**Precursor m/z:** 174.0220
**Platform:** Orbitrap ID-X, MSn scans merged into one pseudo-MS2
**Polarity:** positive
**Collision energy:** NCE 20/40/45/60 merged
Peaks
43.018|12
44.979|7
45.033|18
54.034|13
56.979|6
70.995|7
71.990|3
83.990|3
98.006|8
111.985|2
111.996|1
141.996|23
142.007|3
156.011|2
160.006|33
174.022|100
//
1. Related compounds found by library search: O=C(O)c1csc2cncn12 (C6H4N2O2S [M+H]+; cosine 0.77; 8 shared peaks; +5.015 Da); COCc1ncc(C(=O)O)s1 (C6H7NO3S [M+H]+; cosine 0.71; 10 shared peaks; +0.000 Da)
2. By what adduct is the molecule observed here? [M+H]+
3. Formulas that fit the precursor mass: C6H7NO3S (+0.3 ppm), C4HF2N5O (-1.1 ppm), C4H9F2NS2 (+1.6 ppm)
4. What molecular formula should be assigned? C6H7NO3S
5. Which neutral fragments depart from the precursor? CH4O (methanol) to 141.996
6. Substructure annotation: carboxylic acid, methoxy, thiazole
7. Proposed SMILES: COCc1nc(C(=O)O)cs1
